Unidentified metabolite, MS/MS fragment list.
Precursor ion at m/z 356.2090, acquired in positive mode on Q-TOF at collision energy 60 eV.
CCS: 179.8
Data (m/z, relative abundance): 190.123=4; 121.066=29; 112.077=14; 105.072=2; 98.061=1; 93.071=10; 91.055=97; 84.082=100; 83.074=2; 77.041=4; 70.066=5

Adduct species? [M+H]+. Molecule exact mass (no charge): 355.2008. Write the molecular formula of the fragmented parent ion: C19H26N5O2+. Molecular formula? C19H25N5O2. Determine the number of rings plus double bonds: 10. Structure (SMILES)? n1cnc2n1CC(NCc1ccccc1OCC(=O)N1CCCC1)CC2. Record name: 1-(pyrrolidin-1-yl)-2-{2-[({5H,6H,7H,8H-[1,2,4]triazolo[1,5-a]pyridin-6-yl}amino)methyl]phenoxy}ethan-1-one.
